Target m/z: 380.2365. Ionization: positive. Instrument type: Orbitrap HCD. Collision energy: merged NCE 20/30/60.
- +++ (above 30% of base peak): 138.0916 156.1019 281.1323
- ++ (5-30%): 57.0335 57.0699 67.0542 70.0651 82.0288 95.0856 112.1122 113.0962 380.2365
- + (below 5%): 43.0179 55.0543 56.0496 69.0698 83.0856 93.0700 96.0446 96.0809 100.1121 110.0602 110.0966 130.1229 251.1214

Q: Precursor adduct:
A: [M+H]+
Q: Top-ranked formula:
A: C20H33N3O2S
Q: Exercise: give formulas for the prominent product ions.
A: 281.1323 C14H21N2O2S+, 156.1019 C8H14NO2+, 138.0916 C8H12NO+, 113.0962 C7H13O+, 112.1122 C7H14N+, 95.0856 C7H11+, 67.0542 C5H7+, 57.0699 C4H9+
Q: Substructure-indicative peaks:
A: 57.0699 = butyl cation
Q: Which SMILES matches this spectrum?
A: CC1CCN(C(CNC(=O)N2CCC(O)C(C)(C)C2)c2cccs2)CC1
